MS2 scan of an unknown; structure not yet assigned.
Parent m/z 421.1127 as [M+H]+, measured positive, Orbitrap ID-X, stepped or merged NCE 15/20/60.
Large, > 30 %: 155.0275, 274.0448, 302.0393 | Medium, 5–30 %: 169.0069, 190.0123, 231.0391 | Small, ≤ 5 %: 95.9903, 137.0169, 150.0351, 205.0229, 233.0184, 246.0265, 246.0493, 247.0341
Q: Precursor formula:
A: C22H18FN4O2S+
Q: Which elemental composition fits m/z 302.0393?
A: C14H9FN3O2S+
Q: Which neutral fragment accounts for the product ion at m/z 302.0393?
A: C8H9N
Q: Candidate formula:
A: C22H17FN4O2S
Q: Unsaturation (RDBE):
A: 16
Q: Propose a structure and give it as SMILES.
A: c1ccc2c(c1)N(C(=O)Cn1nc(-c3ccc(F)cc3)c3sc(C)nc3c1=O)CC2
